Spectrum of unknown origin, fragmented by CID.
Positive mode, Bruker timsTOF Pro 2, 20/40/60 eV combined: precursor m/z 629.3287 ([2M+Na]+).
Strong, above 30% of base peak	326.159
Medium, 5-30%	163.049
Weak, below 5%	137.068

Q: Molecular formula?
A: C15H21N5O2
Q: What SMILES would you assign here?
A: CC(C)(C)n1cc(C#N)cc1NC(=O)NC1CCCNC1=O
